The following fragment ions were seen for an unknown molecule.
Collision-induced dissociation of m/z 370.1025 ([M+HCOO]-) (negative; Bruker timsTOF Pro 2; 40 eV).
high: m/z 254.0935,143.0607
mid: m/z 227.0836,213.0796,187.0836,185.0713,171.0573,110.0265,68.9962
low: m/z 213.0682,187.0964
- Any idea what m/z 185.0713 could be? C11H9N2O-
- State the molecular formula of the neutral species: C15H14F3N3O2
- What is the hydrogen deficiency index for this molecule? 9
- Compound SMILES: O=C(c1cnn(-c2ccccc2)c1)N1CCC(O)(C(F)(F)F)C1
- Molecule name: 1-(1-phenyl-1H-pyrazole-4-carbonyl)-3-(trifluoromethyl)pyrrolidin-3-ol
